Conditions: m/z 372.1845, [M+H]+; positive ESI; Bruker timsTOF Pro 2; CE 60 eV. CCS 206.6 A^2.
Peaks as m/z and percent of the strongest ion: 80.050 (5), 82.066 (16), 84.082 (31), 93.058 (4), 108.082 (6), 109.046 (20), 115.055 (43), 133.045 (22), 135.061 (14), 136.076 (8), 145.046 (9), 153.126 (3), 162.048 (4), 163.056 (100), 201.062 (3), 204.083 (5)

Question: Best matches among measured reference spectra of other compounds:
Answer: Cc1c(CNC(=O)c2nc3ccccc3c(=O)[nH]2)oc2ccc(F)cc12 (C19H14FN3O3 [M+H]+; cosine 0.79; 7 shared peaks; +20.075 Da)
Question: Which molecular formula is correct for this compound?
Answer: C19H22FN5O2
Question: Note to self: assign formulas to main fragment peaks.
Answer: 163.056 C10H8FO+, 133.045 C9H6F+, 84.082 C5H10N+
Question: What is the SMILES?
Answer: Cc1c(CNC(=O)c2nnn(C3CCNCC3)c2C)oc2ccc(F)cc12
